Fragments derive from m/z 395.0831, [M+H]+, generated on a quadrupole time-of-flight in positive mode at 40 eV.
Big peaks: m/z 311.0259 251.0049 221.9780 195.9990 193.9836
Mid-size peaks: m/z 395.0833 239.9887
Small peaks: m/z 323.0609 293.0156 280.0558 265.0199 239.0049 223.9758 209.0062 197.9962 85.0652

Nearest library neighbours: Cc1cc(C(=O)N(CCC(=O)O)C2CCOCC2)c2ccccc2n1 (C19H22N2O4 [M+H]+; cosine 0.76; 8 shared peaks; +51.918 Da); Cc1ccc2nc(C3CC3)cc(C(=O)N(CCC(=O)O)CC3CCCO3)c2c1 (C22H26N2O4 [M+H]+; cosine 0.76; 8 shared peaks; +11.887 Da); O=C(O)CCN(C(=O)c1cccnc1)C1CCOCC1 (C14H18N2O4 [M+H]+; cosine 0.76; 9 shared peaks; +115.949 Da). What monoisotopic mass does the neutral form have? 394.0754. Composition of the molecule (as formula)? C18H19ClN2O4S. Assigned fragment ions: 311.0259 C13H12ClN2O3S+, 251.0049 C11H8ClN2OS+, 221.9780 C10H5ClNOS+, 195.9990 C9H7ClNS+, 193.9836 C9H5ClNS+. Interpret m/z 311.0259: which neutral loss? C5H8O. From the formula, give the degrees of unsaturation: 10. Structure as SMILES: O=C(O)CCN(C(=O)c1cnc(-c2ccccc2Cl)s1)C1CCOCC1.
